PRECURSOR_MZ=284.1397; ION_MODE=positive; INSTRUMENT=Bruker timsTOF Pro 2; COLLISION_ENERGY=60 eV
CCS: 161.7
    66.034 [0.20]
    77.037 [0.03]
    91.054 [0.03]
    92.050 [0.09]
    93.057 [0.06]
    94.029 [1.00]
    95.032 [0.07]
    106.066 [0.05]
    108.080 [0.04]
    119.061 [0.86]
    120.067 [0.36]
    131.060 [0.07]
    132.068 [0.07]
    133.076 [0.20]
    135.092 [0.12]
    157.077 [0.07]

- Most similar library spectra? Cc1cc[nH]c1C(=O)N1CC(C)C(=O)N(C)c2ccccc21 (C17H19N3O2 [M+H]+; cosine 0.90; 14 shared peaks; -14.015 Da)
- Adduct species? [M+H]+
- Chemical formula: C16H17N3O2
- Exercise: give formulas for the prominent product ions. 119.061 C7H7N2+; 94.029 C5H4NO+; 66.034 C4H4N+
- how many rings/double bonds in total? 10
- Detected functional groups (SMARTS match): amide; lactam; benzene ring
- Give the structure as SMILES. CC1CN(C(=O)c2ccc[nH]2)c2ccccc2N(C)C1=O
